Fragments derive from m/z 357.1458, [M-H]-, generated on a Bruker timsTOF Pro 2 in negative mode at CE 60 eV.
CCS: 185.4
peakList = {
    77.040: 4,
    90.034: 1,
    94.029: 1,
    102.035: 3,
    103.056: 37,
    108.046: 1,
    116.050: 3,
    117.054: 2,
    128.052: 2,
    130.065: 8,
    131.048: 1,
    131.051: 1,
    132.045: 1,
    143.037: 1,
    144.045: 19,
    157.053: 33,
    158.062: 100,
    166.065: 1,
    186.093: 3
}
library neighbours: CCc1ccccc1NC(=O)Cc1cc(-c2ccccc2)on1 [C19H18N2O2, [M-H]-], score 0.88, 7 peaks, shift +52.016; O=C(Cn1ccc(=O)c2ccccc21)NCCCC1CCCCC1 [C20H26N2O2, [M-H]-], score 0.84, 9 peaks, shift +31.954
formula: C19H22N2O5
groups: carboxylic acid, amide, benzene ring, morpholine
smiles: O=C(O)CC1CN(C(=O)CCCc2ncc(-c3ccccc3)o2)CCO1
